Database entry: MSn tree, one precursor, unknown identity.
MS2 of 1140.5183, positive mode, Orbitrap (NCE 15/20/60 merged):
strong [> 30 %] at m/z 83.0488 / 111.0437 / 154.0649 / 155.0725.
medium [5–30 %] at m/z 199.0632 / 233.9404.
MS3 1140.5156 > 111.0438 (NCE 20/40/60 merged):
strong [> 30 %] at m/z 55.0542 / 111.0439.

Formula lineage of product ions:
C20H15I6N2O6+ -(C14H8I6N2O4)-> C6H7O2+
What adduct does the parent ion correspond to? [M+H]+
Identify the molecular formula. C20H14I6N2O6
Inferred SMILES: O=C(CCCCC(=O)Nc1c(I)cc(I)c(C(=O)O)c1I)Nc1c(I)cc(I)c(C(=O)O)c1I
State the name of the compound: Iodipamide
